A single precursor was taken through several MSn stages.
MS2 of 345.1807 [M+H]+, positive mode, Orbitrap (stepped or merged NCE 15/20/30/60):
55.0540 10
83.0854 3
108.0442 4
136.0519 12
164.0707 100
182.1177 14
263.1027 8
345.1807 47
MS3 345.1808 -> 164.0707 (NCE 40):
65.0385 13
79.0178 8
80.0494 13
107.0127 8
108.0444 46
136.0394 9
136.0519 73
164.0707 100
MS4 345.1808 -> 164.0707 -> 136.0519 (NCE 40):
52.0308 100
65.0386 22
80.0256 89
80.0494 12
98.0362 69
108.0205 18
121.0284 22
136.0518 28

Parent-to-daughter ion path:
C19H25N2O4+ -(C10H15NO2)-> C9H10NO2+ -(CH2N)-> C8H8O2+
Q: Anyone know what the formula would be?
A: C19H24N2O4
Q: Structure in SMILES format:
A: c12cc(N3CC(C(=O)NC(C)C4CCC4)CC3=O)ccc1OCCO2
